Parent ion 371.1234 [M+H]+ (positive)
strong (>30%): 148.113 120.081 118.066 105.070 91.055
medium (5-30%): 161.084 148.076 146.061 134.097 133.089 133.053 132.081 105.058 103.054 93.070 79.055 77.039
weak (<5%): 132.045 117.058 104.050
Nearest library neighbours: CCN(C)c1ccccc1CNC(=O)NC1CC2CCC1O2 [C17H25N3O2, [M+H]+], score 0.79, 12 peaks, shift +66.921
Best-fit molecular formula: C20H19FN2O2S
Write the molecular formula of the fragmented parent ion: C20H20FN2O2S+
What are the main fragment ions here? 146.061 C9H8NO+; 134.097 C9H12N+; 133.053 C8H7NO+; 120.081 C8H10N+; 118.066 C8H8N+; 105.070 C8H9+; 93.070 C7H9+; 91.055 C7H7+
Diagnostic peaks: 77.039 = phenyl
Which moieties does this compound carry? amide; benzene ring; thiazole; aryl fluoride
Which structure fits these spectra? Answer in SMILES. CCN(C(=O)Cn1c(-c2ccccc2F)csc1=O)c1ccccc1C
MS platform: Bruker timsTOF Pro 2
Collision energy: 60 eV
CCS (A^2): 186.3
